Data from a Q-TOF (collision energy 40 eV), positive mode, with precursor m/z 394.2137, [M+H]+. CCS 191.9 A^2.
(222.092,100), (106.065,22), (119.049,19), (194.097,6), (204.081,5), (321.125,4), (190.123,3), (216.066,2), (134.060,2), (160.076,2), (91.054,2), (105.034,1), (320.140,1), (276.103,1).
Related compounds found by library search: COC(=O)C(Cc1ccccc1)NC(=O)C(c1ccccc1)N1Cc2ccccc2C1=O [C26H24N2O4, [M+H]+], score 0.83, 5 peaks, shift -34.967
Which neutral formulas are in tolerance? C10H26F3N9O4 (+1.1 ppm), C23H27N3O3 (+3.0 ppm), C18H36ClN3S2 (+6.4 ppm); 60 CHNOPSFCl formulas within 10 ppm
Top-ranked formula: C23H27N3O3
Elucidated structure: CCC(C)NC(=O)c1cccc(CNC(=O)C2CC(=O)N(c3ccccc3)C2)c1
